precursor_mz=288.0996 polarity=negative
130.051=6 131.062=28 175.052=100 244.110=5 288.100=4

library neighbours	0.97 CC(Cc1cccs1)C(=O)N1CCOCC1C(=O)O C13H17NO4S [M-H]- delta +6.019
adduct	[M-H]-
neutral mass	289.1063
formula	C14H15N3O4
neutral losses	CO2 (carbon dioxide) to 244.110
smiles	O=C(O)C1COCCN1C(=O)Cn1ncc2ccccc21
name	4-[2-(1H-indazol-1-yl)acetyl]morpholine-3-carboxylic acid
instrument	Bruker timsTOF Pro 2
collision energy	20 eV
ccs	167.0
